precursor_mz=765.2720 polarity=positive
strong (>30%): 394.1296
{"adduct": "[2M+Na]+", "formula": "C18H18FN5O3", "rdbe": "12", "instrument": "Bruker timsTOF Pro 2", "collision_energy": "20 eV", "ccs": "253.8"}
